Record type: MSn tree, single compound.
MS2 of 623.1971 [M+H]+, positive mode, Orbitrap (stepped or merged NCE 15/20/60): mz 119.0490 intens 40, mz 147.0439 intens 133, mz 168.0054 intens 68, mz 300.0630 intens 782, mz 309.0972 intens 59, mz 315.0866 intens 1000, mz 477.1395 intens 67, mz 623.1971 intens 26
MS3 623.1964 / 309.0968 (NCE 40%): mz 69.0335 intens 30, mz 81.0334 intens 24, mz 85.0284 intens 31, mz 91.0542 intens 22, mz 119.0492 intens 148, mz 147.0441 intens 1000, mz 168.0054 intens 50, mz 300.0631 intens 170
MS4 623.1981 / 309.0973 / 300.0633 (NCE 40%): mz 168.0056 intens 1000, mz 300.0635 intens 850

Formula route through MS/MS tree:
C29H35O15+, minus C14H18O8 gives C15H17O7+
Q: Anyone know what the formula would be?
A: C29H34O15
Q: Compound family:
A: Flavonoids / Flavonoid glycosides
Q: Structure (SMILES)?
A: O(C1OC(C)C(O)C(O)C1O)C1C(Oc2cc3oc(-c4ccc(OC)cc4)cc(=O)c3c(O)c2OC)OC(CO)C(O)C1O
